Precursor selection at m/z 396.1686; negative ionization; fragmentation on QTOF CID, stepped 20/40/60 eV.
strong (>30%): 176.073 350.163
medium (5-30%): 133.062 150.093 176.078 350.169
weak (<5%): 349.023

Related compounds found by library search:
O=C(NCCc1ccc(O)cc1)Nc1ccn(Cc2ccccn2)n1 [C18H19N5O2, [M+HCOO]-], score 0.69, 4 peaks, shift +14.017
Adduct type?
[M+HCOO]-
Possible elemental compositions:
C19H21N5O2 (+2.5 ppm), C15H29NO6S (-3.3 ppm), C24H21N3 (-9.0 ppm); 39 CHNOPSFCl formulas within 10 ppm
Assigned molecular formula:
C19H21N5O2
SMILES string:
C(C)(Cc1cccc(O)c1)NC(=O)Nc1ccn(Cc2ccccn2)n1
Library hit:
1-[1-(3-hydroxyphenyl)propan-2-yl]-3-{1-[(pyridin-2-yl)methyl]-1H-pyrazol-3-yl}urea
